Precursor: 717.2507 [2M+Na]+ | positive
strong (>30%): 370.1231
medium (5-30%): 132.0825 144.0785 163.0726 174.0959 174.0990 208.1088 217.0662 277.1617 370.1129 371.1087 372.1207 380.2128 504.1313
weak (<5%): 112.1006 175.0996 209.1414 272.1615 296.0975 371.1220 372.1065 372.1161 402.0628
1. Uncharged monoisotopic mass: 347.1304
2. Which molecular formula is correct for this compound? C17H21N3O3S
3. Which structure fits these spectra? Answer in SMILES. N1C(=O)c2ccccc2NC(=O)C1CC(=O)N1CCC(SC)CC1
4. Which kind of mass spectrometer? Bruker timsTOF Pro 2
5. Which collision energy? 60 eV
6. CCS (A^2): 263.4
